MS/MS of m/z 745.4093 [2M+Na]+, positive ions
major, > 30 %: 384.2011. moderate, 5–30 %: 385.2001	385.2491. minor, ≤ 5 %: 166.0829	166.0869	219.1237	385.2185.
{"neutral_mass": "361.2114", "formula": "C18H27N5O3", "fragments": "384.2011 C18H27N5NaO3+; 219.1237 C11H15N4O+; 166.0869 C9H12NO2+", "rdbe": "8", "smiles": "Cc1cc(CNC(=O)N2CCCC(C)(C(=O)O)C2)nc(N2CCCC2)n1", "name": "3-methyl-1-({[6-methyl-2-(pyrrolidin-1-yl)pyrimidin-4-yl]methyl}carbamoyl)piperidine-3-carboxylic acid", "instrument": "Bruker timsTOF Pro 2", "collision_energy": "stepped 20/40/60 eV", "ccs": "257.3"}
